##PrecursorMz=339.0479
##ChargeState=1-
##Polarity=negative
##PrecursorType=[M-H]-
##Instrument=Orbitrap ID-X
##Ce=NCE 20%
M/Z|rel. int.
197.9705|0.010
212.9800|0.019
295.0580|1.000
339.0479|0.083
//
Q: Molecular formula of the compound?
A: C14H16N2O4S2
Q: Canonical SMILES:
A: CCC1C(C(=O)O)CCN1S(=O)(=O)c1cnc2ccsc2c1
